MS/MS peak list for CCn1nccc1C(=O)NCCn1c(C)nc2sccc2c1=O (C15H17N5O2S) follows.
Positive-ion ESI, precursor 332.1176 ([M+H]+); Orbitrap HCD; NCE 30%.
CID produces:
166.097 (100, C8H12N3O+), 167.027 (29, C7H7N2OS+), 193.043 (16, C9H9N2OS+), 123.055 (11, C6H7N2O+), 138.066 (8, C6H8N3O+), 192.060 (3, C9H10N3S+)
